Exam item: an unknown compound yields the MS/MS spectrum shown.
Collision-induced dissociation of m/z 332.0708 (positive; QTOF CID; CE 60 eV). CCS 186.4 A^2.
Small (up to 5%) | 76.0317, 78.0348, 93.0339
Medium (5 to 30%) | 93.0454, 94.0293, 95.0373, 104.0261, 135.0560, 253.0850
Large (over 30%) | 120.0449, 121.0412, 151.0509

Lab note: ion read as [M+H]+, so M = 332.0708 - 1.0073 = 331.0635 Da.
Neutral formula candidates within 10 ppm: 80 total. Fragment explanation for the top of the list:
C14H11FN5O2P +0.3 ppm, 100%
C12H14FN3O5S -0.9 ppm, 100%
C13H18NO5PS -2.4 ppm, 100%
C15H13N3O4S +2.6 ppm, 100%
C14H18ClNO4S -3.0 ppm, 100%
Tied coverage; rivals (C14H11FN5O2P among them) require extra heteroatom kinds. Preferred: C15H13N3O4S, +2.6 ppm, RDBE 11.
Going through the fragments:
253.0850 C14H11N3O2+, loss of CH3O2S
95.0373 C5H5NO+, loss of C10H9N2O3S
94.0293 C5H4NO+, loss of C10H10N2O3S
93.0339 C6H5O+, loss of C9H9N3O3S
78.0348 C5H4N+, loss of C10H10N2O4S
76.0317 C6H4+, loss of C9H10N3O4S
Substructure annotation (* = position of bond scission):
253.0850 *c1ccc(-c2nc(-c3ccncc3OC)no2)cc1
95.0373 *Oc1cnccc1*
94.0293 *Oc1cnccc1*
78.0348 *c1ccncc1*
Formula C15H13N3O4S - structure COc1cnccc1-c1noc(-c2ccc(S(C)(=O)=O)cc2)n1.
